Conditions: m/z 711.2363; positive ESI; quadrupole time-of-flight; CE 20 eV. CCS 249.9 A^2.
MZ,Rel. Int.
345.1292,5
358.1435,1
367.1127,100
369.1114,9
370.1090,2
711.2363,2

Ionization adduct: [2M+Na]+
What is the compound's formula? C15H24N2O3S2
Unsaturation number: 5
